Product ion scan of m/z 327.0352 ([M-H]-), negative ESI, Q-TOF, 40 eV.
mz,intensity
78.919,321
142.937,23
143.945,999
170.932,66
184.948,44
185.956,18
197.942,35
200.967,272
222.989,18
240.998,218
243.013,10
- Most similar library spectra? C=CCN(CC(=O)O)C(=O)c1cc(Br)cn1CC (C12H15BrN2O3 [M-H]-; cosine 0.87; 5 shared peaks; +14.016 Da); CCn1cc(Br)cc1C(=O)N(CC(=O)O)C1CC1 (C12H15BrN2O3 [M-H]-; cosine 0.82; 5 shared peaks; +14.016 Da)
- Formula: C13H17BrN2O3
- What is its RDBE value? 6
- Annotation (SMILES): C1(N(CC(=O)O)C(=O)c2cc(Br)cn2C(C)C)CC1
